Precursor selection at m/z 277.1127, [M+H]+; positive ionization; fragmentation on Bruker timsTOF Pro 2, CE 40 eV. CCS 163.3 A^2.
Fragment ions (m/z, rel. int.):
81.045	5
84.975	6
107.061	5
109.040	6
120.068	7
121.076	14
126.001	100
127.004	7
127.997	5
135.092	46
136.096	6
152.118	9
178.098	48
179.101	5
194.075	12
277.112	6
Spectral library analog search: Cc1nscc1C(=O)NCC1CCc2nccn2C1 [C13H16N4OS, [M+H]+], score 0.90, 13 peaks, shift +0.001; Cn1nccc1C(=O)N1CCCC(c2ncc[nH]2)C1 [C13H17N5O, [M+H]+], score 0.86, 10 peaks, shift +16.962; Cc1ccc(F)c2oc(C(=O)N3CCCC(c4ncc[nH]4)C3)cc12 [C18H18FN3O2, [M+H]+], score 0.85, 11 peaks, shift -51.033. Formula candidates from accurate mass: C8H19F2N2O4P (+1.4 ppm), C14H22Cl2O (+2.4 ppm), C13H16N4OS (+3.4 ppm), C7H16ClF3N6 (-8.3 ppm); 26 CHNOPSFCl formulas within 10 ppm. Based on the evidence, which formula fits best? C13H16N4OS. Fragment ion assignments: 178.098 C9H12N3O+, 152.118 C8H14N3+, 135.092 C8H11N2+, 126.001 C5H4NOS+, 121.076 C7H9N2+, 120.068 C7H8N2+, 107.061 C6H7N2+, 81.045 C4H5N2+. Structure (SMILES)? C(NC(=O)c1csnc1C)C1CCn2ccnc2C1.
